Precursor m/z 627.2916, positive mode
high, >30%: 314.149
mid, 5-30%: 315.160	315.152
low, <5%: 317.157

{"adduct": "[2M+H]+", "formula": "C17H19N3O3", "fragments": "314.149 C17H20N3O3+", "instrument": "Bruker timsTOF Pro 2", "collision_energy": "20 eV", "ccs": "241.3"}
